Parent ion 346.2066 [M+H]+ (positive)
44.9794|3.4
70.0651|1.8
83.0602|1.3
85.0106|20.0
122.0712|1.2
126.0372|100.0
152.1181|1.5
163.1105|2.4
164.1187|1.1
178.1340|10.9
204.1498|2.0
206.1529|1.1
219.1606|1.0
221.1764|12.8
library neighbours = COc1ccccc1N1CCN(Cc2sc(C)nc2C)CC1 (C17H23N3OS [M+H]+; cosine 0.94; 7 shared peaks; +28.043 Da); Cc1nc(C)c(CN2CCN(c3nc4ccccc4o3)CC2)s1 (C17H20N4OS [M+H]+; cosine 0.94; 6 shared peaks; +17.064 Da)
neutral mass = 345.1987
candidate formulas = C13H30F2N3O3P (+0.1 ppm), C15H28FN5OS (-1.6 ppm), C18H27N5S (+1.8 ppm), C17H29ClFN3O (+2.9 ppm), C12H29F2N5O2S (-4.9 ppm); 12 CHNOPSFCl formulas within 5 ppm
formula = C18H27N5S
rdbe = 8
smiles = Cc1nc(C)c(CN2CCN(c3ccc(C(C)(C)C)nn3)CC2)s1
instrument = Orbitrap ID-X
collision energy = NCE 60%
